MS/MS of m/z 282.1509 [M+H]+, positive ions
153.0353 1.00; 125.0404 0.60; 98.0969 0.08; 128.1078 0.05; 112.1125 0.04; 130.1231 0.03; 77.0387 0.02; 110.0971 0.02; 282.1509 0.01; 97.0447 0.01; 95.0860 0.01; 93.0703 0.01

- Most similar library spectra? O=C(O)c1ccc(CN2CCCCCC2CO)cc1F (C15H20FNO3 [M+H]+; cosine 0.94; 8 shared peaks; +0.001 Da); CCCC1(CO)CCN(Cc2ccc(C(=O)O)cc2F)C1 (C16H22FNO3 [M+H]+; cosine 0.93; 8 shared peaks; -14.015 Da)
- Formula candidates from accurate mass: C12H21F2NO4 (-0.9 ppm), C15H20FNO3 (+3.2 ppm), C12H25Cl2N3 (+3.8 ppm), C15H23NO2S (-4.7 ppm), C11H19N7S (+4.8 ppm); 17 CHNOPSFCl formulas within 10 ppm
- Which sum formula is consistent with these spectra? C15H20FNO3
- Assigned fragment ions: 153.0353 C8H6FO2+, 125.0404 C7H6FO+, 98.0969 C6H12N+
- Compound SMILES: c1(CN2CCCCCC2CO)ccc(C(=O)O)cc1F
- MS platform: Bruker timsTOF Pro 2
- Energy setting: 40 eV
- Collision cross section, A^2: 163.9
